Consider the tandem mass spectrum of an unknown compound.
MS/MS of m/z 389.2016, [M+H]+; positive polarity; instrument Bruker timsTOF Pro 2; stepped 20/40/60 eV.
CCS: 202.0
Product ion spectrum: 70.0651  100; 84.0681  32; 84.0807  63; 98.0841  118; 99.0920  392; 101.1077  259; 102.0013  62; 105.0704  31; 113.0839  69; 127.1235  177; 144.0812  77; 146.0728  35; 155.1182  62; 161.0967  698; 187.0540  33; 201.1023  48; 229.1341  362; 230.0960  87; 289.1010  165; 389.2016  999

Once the [M+H]+ adduct is accounted for, M = 389.2016 - 1.0073 = 388.1943 Da.
A 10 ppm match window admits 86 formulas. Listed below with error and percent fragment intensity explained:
C15H23F3N8O -0.9 ppm, 92%
C25H25FN2O -2.0 ppm, 89%
C20H28N4O2S +2.6 ppm, 100%
C10H26F2N10O2S +3.7 ppm, 96%
Taking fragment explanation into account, C20H28N4O2S ranks highest (+2.6 ppm; RDBE 9).
Taking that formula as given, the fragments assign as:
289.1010 C15H17N2O2S+, loss of C5H12N2
127.1235 C7H15N2+, loss of C13H14N2O2S
101.1077 C5H13N2+, loss of C15H16N2O2S
99.0920 C5H11N2+, loss of C15H18N2O2S
98.0841 C5H10N2+, loss of C15H19N2O2S
84.0807 C5H10N+, loss of C15H19N3O2S
70.0651 C4H8N+, loss of C16H21N3O2S
Portions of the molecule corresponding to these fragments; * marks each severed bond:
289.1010 *C(=O)C(C)Sc1nnc(-c2ccc(C(C)(C)C)cc2)o1
101.1077 *N1CCN(C)CC1
99.0920 *N1CCN(C)CC1
98.0841 *N1CCN(C)CC1
Conclusion: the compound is CC(Sc1nnc(-c2ccc(C(C)(C)C)cc2)o1)C(=O)N1CCN(C)CC1, formula C20H28N4O2S.
